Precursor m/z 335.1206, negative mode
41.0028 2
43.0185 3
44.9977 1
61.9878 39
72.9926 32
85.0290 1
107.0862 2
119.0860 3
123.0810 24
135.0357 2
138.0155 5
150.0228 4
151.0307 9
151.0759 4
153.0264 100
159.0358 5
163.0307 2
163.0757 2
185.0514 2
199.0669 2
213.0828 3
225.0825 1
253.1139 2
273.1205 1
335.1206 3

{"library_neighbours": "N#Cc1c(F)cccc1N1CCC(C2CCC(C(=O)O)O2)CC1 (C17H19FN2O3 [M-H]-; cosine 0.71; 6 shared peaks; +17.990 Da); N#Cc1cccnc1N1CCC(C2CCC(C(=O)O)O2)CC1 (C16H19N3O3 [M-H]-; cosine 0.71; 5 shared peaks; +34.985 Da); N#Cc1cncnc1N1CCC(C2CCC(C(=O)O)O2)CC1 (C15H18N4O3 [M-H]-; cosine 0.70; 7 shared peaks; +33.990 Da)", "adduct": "[M-H]-", "neutral_mass": "336.1285", "candidate_formulas": "C17H18F2N2O3 (-2.0 ppm), C10H15F3N8O2 (+2.6 ppm), C9H20ClF3N6O2 (-2.9 ppm), C12H21F5N2OS (-4.8 ppm); 33 CHNOPSFCl formulas within 5 ppm", "formula": "C17H18F2N2O3", "precursor_ion": "C17H17F2N2O3-", "fragments": "153.0264 C7H3F2N2-; 123.0810 C8H11O-; 72.9926 C2HO3-", "groups": "carboxylic acid; aniline nitrogen; nitrile; benzene ring; piperidine; aryl fluoride", "smiles": "C1CC(C2CCC(C(=O)O)O2)CCN1c1c(F)cc(C#N)cc1F", "instrument": "Orbitrap ID-X", "collision_energy": "NCE 45"}
